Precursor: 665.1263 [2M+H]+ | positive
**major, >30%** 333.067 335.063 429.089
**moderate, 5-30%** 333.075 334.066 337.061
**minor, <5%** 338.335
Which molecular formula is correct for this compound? C13H17ClN2O4S. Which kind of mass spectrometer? Bruker timsTOF Pro 2. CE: 20 eV. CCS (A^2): 234.1.
